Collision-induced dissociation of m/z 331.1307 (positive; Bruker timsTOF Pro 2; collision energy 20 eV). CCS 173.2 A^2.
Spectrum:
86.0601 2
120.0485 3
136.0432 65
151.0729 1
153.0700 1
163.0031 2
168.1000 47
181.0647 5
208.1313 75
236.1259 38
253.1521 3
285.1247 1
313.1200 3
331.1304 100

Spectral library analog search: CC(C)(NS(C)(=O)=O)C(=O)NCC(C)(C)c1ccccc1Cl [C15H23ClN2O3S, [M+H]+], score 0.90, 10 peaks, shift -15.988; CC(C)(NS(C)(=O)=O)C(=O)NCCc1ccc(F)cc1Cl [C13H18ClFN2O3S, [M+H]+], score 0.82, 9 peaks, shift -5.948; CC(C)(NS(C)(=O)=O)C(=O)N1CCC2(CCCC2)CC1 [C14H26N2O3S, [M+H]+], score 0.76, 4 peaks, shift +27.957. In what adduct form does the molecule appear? [M+H]+. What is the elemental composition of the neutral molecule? C12H21F3N2O3S. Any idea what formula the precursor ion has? C12H22F3N2O3S+. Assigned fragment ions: 208.1313 C10H17F3N+; 168.1000 C7H13F3N+; 136.0432 C4H10NO2S+. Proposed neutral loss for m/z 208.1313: C2H5NO3S. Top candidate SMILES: CC(C)(NS(C)(=O)=O)C(=O)NC1CCC(C(F)(F)F)CC1.
